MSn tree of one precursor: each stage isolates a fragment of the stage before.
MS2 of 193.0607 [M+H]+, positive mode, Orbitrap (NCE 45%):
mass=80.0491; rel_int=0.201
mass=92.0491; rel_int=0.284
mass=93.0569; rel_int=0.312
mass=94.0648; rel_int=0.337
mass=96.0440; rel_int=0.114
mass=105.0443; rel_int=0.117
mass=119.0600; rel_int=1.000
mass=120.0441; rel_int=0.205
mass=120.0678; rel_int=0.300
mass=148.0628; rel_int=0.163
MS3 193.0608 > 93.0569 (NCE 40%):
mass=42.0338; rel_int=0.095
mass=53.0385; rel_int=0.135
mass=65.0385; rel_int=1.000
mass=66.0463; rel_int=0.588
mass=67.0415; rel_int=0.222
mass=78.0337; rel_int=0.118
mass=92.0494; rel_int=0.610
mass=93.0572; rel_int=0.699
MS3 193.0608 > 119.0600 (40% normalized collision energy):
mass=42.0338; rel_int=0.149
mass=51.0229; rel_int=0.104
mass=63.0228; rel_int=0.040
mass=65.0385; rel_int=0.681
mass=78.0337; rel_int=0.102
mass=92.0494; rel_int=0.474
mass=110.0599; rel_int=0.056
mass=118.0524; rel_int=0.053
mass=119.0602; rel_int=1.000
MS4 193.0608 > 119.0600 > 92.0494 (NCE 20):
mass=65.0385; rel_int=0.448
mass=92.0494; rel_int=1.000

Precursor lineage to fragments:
C9H9N2O3+ -(C2H2O3)-> C7H7N2+ -(CHN)-> C6H6N+
Assigned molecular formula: C9H8N2O3
Putative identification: 5-(1-Methyl-1H-pyrazol-4-yl)furan-2-carboxylic acid
Proposed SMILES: Cn1cc(-c2ccc(C(=O)O)o2)cn1
